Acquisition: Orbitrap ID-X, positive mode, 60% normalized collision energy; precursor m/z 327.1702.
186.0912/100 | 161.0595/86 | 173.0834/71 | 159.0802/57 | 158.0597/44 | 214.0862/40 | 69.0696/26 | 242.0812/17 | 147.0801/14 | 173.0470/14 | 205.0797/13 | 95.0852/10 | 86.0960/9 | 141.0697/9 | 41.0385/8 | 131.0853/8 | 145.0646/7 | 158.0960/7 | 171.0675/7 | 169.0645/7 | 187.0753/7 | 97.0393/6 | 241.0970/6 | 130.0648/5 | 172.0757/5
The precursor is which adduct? [M+H]+
Molecular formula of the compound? C19H22N2O3
Identify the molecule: N-cyclopentyl-2-(5-(2-methyl-2,3-dihydrobenzofuran-5-yl)isoxazol-3-yl)acetamide
Deduced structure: CC1Cc2cc(-c3cc(CC(=O)NC4CCCC4)no3)ccc2O1
